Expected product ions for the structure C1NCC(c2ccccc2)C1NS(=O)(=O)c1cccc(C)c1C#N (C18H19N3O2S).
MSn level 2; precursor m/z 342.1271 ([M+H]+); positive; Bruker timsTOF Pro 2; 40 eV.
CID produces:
68.0503, 2 C4H6N+
91.0548, 12 C7H7+
103.0549, 3 C8H7+
104.0546, 3
105.0702, 3 C8H9+
115.0548, 4 C9H7+
117.0686, 21 C9H9+
118.0676, 6
127.0547, 11 C10H7+
128.0625, 32 C10H8+
129.0704, 100 C10H9+
144.0813, 6 C10H10N+
146.0968, 50 C10H12N+
Collision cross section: 179.8
